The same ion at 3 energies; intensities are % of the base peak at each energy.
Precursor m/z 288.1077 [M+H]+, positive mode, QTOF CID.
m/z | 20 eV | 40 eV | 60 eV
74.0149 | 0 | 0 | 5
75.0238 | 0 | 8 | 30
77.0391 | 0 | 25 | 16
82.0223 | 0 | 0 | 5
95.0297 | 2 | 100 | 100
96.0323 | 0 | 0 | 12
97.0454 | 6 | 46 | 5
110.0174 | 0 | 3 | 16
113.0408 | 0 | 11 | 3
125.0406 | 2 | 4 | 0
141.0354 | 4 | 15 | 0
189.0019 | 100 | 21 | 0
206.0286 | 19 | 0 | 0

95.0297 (C6H4F+) becomes the base peak at high energy, while 189.0019 (C7H6FO3S+) holds that role at low energy.
fragments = 206.0286 C7H9FNO3S+, 189.0019 C7H6FO3S+, 113.0408 C6H6FO+, 97.0454 C6H6F+, 95.0297 C6H4F+, 77.0391 C6H5+
formula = C13H18FNO3S
smiles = COc1ccc(F)cc1S(=O)(=O)NC1CCCCC1
name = N-cyclohexyl-5-fluoro-2-methoxybenzene-1-sulfonamide
